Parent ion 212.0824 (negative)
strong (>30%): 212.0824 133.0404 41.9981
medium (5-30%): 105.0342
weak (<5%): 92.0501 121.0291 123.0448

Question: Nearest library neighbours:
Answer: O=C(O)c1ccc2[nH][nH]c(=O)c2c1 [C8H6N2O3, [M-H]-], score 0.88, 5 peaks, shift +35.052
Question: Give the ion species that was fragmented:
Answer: [M-H]-
Question: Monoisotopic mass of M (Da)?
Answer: 213.0902
Question: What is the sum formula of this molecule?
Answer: C12H11N3O
Question: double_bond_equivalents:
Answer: 9
Question: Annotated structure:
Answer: O=C(NNc1ccccc1)c1ccncc1
Question: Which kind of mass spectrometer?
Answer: Orbitrap ID-X
Question: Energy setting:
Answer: NCE 20/30/60 merged
